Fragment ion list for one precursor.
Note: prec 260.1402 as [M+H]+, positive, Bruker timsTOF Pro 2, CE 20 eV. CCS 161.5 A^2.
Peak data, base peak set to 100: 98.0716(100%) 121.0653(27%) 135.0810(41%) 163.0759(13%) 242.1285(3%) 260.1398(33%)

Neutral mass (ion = [M+H]+): 260.1402 - 1.0073 = 259.1329 Da.
Candidates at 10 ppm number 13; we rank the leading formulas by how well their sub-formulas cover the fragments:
C14H17N3O2 +3.3 ppm, 100%
C7H17N9S +0.6 ppm, 99%
C9H18ClN7 +6.6 ppm, 99%
Both C14H17N3O2 and C7H17N9S annotate the same product ions, yet the formula is C14H17N3O2 (+3.3 ppm, RDBE 8).
Working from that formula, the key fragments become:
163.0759 C10H11O2+, loss of C4H7N3
135.0810 C9H11O+, loss of C5H7N3O
121.0653 C8H9O+, loss of C6H9N3O
98.0716 C4H8N3+, loss of C10H10O2
With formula C14H17N3O2, the structure that explains the spectrum is COc1cccc(CCC(=O)Nc2cnn(C)c2)c1.
